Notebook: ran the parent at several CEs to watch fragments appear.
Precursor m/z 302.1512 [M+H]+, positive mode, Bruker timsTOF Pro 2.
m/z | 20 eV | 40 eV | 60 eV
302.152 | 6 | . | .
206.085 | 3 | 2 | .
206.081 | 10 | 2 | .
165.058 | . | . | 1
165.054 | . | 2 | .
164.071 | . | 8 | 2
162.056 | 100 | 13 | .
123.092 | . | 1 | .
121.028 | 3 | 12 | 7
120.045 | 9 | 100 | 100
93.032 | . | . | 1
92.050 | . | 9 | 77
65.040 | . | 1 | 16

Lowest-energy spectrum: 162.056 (C9H8NO2+) on top. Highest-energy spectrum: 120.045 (C7H6NO+) on top.
Question: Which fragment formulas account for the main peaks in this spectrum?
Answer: 206.081 C11H12NO3+, 162.056 C9H8NO2+, 121.028 C7H5O2+, 120.045 C7H6NO+, 92.050 C6H6N+
Question: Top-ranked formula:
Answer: C16H19N3O3
Question: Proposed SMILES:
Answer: c1(NC(C)=O)ccc(C(=O)OCCn2nc(C)cc2C)cc1
Question: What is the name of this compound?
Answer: 2-(3,5-dimethyl-1H-pyrazol-1-yl)ethyl 4-acetamidobenzoate
